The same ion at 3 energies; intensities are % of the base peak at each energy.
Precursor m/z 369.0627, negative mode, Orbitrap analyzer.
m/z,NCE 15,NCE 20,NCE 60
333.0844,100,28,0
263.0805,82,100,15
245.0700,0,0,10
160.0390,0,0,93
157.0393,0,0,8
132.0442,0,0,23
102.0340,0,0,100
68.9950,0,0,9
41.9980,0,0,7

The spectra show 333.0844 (C17H12F3N2O2-) as the strongest signal at low energy, with 102.0340 (C7H4N-) taking its place at high energy.
Question: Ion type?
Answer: [M+Cl]-
Question: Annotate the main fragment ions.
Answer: 333.0844 C17H12F3N2O2-; 245.0700 C16H9N2O-; 132.0442 C8H6NO-; 102.0340 C7H4N-
Question: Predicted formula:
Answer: C17H13F3N2O2
Question: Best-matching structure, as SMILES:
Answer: C(NC(=O)c1cccc(C#N)c1)C(O)(c1ccccc1)C(F)(F)F
